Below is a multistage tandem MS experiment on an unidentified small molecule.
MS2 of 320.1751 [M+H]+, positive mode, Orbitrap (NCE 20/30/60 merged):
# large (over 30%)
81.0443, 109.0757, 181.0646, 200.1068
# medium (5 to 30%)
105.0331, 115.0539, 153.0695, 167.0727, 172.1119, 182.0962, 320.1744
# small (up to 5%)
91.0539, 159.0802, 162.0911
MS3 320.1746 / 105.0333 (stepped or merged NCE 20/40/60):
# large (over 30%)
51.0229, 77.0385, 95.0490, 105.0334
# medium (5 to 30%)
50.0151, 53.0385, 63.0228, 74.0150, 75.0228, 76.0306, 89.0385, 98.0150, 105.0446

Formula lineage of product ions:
C20H22N3O+, minus C13H17N3 gives C7H5O+
- Determine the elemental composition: C20H21N3O
- In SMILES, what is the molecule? CCn1cc(CN(C)C(=O)c2ccc(-c3ccccc3)cc2)cn1
- Molecule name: N-[(1-ethyl-1H-pyrazol-4-yl)methyl]-N-methylbiphenyl-4-carboxamide
